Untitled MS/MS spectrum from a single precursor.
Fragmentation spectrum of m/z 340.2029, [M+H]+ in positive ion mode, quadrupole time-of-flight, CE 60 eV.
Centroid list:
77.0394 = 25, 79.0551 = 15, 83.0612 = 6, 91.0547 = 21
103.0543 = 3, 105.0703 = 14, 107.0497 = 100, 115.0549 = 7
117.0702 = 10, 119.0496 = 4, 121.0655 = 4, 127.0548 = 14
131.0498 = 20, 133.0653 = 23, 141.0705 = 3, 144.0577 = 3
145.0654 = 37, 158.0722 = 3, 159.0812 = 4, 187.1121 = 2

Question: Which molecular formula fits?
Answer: C20H25N3O2
Question: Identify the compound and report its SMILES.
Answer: Cc1cnn(CCC(=O)NC2CC3(CCCC3)Oc3ccccc32)c1
